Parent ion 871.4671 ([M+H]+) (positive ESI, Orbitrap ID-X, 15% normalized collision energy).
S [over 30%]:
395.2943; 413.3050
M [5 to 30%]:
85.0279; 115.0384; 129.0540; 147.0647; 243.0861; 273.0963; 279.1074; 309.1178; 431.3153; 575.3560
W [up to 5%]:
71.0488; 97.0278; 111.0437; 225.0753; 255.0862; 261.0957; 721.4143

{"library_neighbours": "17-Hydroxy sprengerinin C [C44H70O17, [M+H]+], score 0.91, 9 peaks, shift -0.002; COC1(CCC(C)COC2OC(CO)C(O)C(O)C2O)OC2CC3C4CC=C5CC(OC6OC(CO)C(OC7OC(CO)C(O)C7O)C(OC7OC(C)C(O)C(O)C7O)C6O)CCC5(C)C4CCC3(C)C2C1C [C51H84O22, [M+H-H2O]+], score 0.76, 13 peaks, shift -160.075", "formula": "C44H70O17", "smiles": "CC1CCC2(OC1)OC1CC3C4CC=C5CC(OC6OC(CO)C(OC7OC(CO)C(O)C7O)C(O)C6OC6OC(C)C(O)C(O)C6O)CCC5(C)C4CCC3(C)C1(O)C2C", "name": "PolyphyllinH"}
